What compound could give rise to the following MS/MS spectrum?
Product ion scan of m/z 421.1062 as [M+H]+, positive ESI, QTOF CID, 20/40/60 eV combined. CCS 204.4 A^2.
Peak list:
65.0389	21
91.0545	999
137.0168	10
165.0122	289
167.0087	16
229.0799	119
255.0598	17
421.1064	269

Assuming [M+H]+, subtracting the adduct gives 421.1062 - 1.0073 = 420.0989 Da for the neutral.
Accurate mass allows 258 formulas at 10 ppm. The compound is C18H15F3N6OS (+2.2 ppm, 13 rings plus double bonds).
Main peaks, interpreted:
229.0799 C13H13N2S+, loss of C5H3F3N4O
165.0122 C7H5N2OS+, loss of C11H11F3N4
91.0545 C7H7+, loss of C11H9F3N6OS; benzyl/tropylium
Here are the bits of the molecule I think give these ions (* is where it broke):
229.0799 *c1cc2c(C)nn(Cc3ccccc3)c2s1
165.0122 *C(=O)c1cc2c(C)nn(*)c2s1
91.0545 *Cc1ccccc1
This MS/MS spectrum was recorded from Cc1nn(Cc2ccccc2)c2sc(C(=O)NCc3nc(C(F)(F)F)n[nH]3)cc12, which has the formula C18H15F3N6OS.
